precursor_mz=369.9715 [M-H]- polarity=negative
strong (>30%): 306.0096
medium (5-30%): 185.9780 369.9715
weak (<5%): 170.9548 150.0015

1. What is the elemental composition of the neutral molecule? C13H10ClN3O4S2
2. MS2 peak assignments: 306.0096 C13H9ClN3O2S-, 185.9780 C7H5ClNOS-
3. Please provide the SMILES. CN1C(C(=O)Nc2ccccn2)=C(O)c2sc(Cl)cc2S1(=O)=O
4. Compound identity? Lornoxicam
5. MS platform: Orbitrap ID-X
6. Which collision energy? NCE 15%
